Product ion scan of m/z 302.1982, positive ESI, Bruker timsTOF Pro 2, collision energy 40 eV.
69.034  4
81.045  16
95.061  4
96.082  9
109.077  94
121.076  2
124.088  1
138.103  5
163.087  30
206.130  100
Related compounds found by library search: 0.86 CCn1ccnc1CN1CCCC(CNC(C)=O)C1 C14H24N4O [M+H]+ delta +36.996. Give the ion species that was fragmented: [M+H]+. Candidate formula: C16H23N5O. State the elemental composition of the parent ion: C16H24N5O+. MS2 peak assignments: 206.130 C11H16N3O+; 163.087 C9H11N2O+; 109.077 C6H9N2+. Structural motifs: tertiary amine, piperidine, imidazole. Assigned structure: CCn1ccnc1CN1CCCC(c2noc(C3CC3)n2)C1.
